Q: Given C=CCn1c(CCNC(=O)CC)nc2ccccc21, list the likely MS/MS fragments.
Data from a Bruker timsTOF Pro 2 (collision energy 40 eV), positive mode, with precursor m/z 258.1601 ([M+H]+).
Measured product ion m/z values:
118.0537 / 5 (C7H6N2+); 119.0613 / 7 (C7H7N2+); 131.0611 / 18 (C8H7N2+); 132.0682 / 10 (C8H8N2+); 133.0773 / 3 (C8H9N2+); 143.0612 / 13 (C9H7N2+); 144.0692 / 64 (C9H8N2+); 156.0689 / 11 (C10H8N2+); 157.0770 / 35 (C10H9N2+); 169.0772 / 23 (C11H9N2+); 170.0841 / 17 (C11H10N2+); 173.1083 / 25 (C11H13N2+); 183.0925 / 7 (C12H11N2+); 185.1083 / 100 (C12H13N2+); 202.1346 / 2 (C12H16N3+)
CCS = 158.8
